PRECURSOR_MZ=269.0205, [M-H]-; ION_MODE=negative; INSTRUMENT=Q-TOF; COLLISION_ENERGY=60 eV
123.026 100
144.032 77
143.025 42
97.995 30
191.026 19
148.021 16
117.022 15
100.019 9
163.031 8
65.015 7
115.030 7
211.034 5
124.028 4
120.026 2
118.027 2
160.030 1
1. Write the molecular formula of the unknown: C11H8F2N2O2S
2. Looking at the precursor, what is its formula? C11H7F2N2O2S-
3. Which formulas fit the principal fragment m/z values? 148.021 C8H3FNO-, 123.026 C7H4FO-, 117.022 C7H3NO-, 100.019 C7H2N-, 97.995 C3H2N2S-
4. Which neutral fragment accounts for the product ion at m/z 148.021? C3H4FNOS
5. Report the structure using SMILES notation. O=C(Nc1nccs1)c1ccc(OC(F)F)cc1
6. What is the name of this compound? 4-(difluoromethoxy)-N-(1,3-thiazol-2-yl)benzamide
